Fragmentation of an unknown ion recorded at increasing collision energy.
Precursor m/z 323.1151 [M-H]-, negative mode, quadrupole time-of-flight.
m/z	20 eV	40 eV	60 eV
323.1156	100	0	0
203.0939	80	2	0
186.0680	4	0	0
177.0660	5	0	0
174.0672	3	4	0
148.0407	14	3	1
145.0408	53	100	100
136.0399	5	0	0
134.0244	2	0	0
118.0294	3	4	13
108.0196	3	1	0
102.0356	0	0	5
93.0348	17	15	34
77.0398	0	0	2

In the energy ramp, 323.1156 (C17H15N4O3-) starts as the base peak and 145.0408 (C8H5N2O-) ends as it.
Q: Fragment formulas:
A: 203.0939 C10H11N4O-, 148.0407 C8H6NO2-, 145.0408 C8H5N2O-, 118.0294 C7H4NO-, 93.0348 C6H5O-
Q: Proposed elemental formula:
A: C17H16N4O3
Q: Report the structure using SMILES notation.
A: O=C(NCCNc1noc(-c2ccccc2)n1)c1ccc(O)cc1
